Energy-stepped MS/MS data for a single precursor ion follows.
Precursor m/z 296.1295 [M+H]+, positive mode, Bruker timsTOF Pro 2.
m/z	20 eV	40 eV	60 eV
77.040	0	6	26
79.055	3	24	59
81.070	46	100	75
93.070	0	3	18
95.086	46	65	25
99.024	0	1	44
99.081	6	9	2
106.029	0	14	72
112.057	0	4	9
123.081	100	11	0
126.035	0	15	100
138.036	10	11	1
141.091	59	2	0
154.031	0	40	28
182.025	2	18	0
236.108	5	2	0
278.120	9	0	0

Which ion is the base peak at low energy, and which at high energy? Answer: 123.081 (C8H11O+) and 126.035 (C6H5FNO+), respectively.
fragments: 182.025 C8H5FNO3+, 154.031 C7H5FNO2+, 141.091 C8H13O2+, 138.036 C7H5FNO+, 126.035 C6H5FNO+, 123.081 C8H11O+, 106.029 C6H4NO+, 95.086 C7H11+
formula: C15H18FNO4
smiles: CC1CCC(CCC(=O)Nc2ccc(C(=O)O)cc2F)O1
